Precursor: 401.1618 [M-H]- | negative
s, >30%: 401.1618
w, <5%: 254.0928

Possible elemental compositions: C23H22N4O3 (-0.3 ppm), C22H30Cl2F2 (-0.5 ppm), C17H29F3O5S (+0.7 ppm), C16H27FN6OS2 (+4.7 ppm); 62 CHNOPSFCl formulas within 5 ppm
What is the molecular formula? C23H22N4O3
What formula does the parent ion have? C23H21N4O3-
Which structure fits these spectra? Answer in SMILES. CC(NC(=O)c1cn(C)c2c(=O)n(Cc3ccccc3)c(=O)[nH]c12)c1ccccc1
Instrument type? Orbitrap ID-X
CE: 20% (normalized)
